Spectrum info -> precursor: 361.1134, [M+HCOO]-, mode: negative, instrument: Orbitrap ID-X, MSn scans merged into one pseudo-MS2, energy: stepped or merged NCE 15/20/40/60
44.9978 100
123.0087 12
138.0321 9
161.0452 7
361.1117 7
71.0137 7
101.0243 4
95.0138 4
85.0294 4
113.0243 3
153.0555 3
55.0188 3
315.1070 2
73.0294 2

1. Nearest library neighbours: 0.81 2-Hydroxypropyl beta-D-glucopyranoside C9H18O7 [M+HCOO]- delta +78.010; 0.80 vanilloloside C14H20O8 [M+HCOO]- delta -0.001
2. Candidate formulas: C8H21FN6O2S2 (+0.2 ppm), C14H20O8 (-2.0 ppm), C12H26Cl2N2OS (+2.9 ppm), C13H23F3OS2 (+3.0 ppm), C15H24O3S2 (-4.7 ppm); 25 CHNOPSFCl formulas within 5 ppm
3. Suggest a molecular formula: C14H20O8
4. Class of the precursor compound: Organooxygen compounds / Carbohydrates and carbohydrate conjugates
5. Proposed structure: COc1ccc(OC2OC(CO)C(O)C(O)C2O)cc1OC
6. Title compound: 3,4-Dimethoxyphenyl beta-D-glucoside
7. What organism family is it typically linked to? Pinaceae
